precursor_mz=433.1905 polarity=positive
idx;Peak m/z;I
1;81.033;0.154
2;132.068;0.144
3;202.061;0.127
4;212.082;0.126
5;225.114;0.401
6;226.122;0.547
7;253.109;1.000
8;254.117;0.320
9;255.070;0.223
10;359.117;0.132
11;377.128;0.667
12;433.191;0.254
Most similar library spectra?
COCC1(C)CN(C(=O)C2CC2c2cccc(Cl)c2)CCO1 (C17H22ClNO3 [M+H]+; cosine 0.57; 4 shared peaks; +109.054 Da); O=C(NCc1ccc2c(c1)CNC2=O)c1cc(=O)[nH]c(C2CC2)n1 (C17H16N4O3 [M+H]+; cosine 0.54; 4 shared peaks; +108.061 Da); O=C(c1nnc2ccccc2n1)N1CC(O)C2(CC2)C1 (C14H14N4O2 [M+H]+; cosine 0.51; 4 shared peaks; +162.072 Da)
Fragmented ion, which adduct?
[M+H]+
Formula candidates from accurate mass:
C21H28N4O4S (+0.2 ppm), C21H34ClFN2S2 (-0.9 ppm), C22H21FN8O (+2.3 ppm), C24H27F3N2S (-3.4 ppm); 81 CHNOPSFCl formulas within 5 ppm
Which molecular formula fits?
C21H28N4O4S
Fragment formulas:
377.128 C17H21N4O4S+, 359.117 C17H19N4O3S+, 255.070 C13H11N4S+, 253.109 C14H13N4O+, 225.114 C13H13N4+
Detected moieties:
sulfone; methoxy; benzene ring; pyridine; pyrazole
What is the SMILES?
COCCOc1cc2nccc(Nc3n[nH]c(C)c3C)c2cc1S(=O)(=O)C(C)(C)C
Name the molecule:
RIP2 kinase inhibitor 2
MS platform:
Orbitrap ID-X, MSn scans merged into one pseudo-MS2
CE:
merged NCE 20/30/40/60
